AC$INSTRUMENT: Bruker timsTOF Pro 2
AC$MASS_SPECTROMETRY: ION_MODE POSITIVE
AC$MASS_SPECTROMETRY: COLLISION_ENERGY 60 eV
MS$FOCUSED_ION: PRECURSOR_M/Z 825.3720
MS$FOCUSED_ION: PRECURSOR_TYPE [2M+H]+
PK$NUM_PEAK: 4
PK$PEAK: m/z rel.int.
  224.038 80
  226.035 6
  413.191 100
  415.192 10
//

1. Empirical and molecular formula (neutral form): C23H28N2O3S
2. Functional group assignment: amide, aniline nitrogen, sulfonamide, benzene ring, pyrrolidine
3. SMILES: N1(c2ccc(C(=O)N3CCCC3C(CC)c3ccccc3)cc2)CCCS1(=O)=O
